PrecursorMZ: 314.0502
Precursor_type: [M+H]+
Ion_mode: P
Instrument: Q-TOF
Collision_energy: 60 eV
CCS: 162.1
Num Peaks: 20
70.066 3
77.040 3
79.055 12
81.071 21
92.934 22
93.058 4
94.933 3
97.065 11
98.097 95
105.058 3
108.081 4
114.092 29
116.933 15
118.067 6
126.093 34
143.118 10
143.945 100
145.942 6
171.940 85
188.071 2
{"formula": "C12H16BrN3O2", "groups": "amide; piperidine; aryl bromide", "smiles": "CC1CCC(C(N)=O)CN1C(=O)c1cc(Br)c[nH]1"}
